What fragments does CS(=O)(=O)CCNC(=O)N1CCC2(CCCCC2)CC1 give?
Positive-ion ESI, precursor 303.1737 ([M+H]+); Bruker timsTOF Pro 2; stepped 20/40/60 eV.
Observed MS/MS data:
# mz  Abund (%)  annotation
79.0551  2  C6H7+
81.0706  9  C6H9+
95.0862  11  C7H11+
100.0760  2  C5H10NO+
109.1016  5  C8H13+
152.1074  4  C9H14NO+
152.1440  2  C10H18N+
154.1597  3  C10H20N+
180.1395  100  C11H18NO+
303.1741  32  C14H27N2O3S+
CCS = 171.3
